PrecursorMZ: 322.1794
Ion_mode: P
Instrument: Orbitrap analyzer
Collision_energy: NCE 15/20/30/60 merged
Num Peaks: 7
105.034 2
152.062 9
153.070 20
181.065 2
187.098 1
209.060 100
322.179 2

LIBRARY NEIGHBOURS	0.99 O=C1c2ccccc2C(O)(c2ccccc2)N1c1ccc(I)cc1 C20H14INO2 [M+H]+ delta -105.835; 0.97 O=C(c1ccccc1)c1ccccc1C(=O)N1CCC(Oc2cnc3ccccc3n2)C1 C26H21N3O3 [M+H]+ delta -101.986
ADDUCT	[M+H]+
FORMULA	C21H23NO2
FRAGMENTS	209.060 C14H9O2+, 153.070 C12H9+, 152.062 C12H8+
SMILES	CC1CCC(N2C(=O)c3ccccc3C2(O)c2ccccc2)CC1
NAME	3-hydroxy-2-(4-methylcyclohexyl)-3-phenyl-1-isoindolinone
